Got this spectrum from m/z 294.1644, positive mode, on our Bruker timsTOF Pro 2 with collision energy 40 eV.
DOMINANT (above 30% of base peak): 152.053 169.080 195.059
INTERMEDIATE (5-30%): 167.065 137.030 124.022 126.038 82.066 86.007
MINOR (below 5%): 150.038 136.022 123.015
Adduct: [M+H]+
Candidate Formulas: C20H20FN (-2.9 ppm), C15H23N3OS (+3.2 ppm), C12H21F2N3O3 (+6.9 ppm); 18 CHNOPSFCl formulas within 10 ppm
Formula: C15H23N3OS
Fragments: 195.059 C9H11N2OS+; 169.080 C8H13N2S+; 167.065 C8H11N2S+; 152.053 C8H10NS+; 137.030 C7H7NS+
Smiles: C1CCCCC1NC(=O)N1CCC(c2nccs2)CC1
